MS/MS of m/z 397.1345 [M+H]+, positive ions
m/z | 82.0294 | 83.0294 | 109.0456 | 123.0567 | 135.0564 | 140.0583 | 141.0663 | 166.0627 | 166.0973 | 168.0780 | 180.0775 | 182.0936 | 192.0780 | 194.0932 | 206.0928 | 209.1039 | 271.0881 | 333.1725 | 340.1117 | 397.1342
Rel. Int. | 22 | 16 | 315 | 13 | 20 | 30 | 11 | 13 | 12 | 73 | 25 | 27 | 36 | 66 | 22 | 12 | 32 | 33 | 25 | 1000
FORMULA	C17H21FN4O4S
FRAGMENTS	140.0583 C6H8N2O2+; 109.0456 C7H6F+
DIAGNOSTIC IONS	109.0456 = fluorobenzyl
SMILES	N1(c2cc(=O)n(C)c(=O)n2C)CCC(NS(=O)(=O)Cc2ccccc2F)C1
INSTRUMENT	Bruker timsTOF Pro 2
COLLISION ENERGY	20/40/60 eV combined
CCS	184.5
